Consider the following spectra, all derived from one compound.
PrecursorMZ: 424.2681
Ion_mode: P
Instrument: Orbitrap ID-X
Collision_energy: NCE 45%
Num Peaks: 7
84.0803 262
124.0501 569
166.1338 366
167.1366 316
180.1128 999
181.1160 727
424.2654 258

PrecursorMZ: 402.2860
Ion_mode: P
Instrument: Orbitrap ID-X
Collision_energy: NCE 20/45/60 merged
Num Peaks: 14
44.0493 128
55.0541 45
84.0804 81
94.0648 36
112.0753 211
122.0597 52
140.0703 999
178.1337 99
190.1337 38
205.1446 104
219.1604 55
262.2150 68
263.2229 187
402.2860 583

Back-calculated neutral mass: 401.2789 from 424.2681 as [M+Na]+, 401.2787 from 402.2860 as [M+H]+.
1. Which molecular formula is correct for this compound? C22H35N5O2
2. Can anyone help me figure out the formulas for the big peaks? from the [M+Na]+ precursor, 84.0803 C5H10N+
3. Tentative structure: N1(C)CCC(C(=O)N(Cc2cc(C)nc(N3CCCCC3)n2)CC(C)C)CC1=O
